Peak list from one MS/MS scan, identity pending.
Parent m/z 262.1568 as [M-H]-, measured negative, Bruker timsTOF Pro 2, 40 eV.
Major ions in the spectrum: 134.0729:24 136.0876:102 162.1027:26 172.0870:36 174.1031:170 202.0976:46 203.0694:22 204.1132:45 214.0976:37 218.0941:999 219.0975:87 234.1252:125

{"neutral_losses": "C2H4 (ethylene) to 234.1252", "formula": "C14H21N3O2", "smiles": "COCC1(C(=O)Nc2cnc(C(C)C)nc2)CCC1", "name": "1-(methoxymethyl)-N-[2-(propan-2-yl)pyrimidin-5-yl]cyclobutane-1-carboxamide"}
